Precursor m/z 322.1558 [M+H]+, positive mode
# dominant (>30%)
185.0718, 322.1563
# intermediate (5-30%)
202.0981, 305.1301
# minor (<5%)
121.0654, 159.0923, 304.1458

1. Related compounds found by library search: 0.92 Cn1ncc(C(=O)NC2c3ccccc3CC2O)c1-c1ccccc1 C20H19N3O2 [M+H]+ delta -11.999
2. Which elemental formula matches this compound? C19H19N3O2
3. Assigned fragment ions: 305.1301 C19H17N2O2+; 202.0981 C11H12N3O+; 185.0718 C11H9N2O+
4. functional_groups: amide, alcohol, benzene ring, pyrazole
5. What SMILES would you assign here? Cc1nn(-c2ccccc2)cc1C(=O)NC(CO)c1ccccc1
6. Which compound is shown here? N-(2-hydroxy-1-phenylethyl)-3-methyl-1-phenyl-1H-pyrazole-4-carboxamide
7. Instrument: Bruker timsTOF Pro 2
8. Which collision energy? 20 eV
9. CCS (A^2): 184.4
